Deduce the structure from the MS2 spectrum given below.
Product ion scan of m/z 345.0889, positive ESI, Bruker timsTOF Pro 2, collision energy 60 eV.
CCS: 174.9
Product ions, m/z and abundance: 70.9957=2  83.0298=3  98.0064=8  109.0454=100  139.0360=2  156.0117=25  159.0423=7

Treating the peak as [M+H]+ leaves a neutral of 345.0889 - 1.0073 = 344.0816 Da.
formula_candidates=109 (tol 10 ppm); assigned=C15H15F3N2O2S; error=+2.9 ppm; rdbe=8
Which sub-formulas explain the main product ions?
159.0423 C8H6F3+, loss of C7H10N2O2S
156.0117 C6H6NO2S+, loss of C9H10F3N
98.0064 C4H4NS+, loss of C11H12F3NO2
Substructure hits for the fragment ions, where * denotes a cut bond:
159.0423 *C(c1ccccc1)C(F)(F)F
156.0117 *C(=O)c1csc(COC)n1
98.0064 *Cc1nc(*)cs1
Output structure COCc1nc(C(=O)N(C)C(c2ccccc2)C(F)(F)F)cs1, formula C15H15F3N2O2S.
